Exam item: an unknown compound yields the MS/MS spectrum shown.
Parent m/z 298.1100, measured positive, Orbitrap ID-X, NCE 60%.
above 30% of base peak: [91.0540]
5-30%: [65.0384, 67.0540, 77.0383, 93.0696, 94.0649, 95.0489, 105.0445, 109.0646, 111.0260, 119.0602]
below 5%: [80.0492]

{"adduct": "[M+H]+", "formula": "C14H19NO4S", "smiles": "C1N(S(=O)(=O)c2cc(C)ccc2OC)CC1(O)C1CC1"}
